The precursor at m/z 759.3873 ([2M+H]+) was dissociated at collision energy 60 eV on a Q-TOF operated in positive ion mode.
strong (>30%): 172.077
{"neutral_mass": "379.1896", "formula": "C22H25N3O3", "fragments": "172.077 C11H10NO+", "smiles": "CCn1cc(C(=O)N2CCC(NC(=O)c3ccoc3C)CC2)c2ccccc21"}
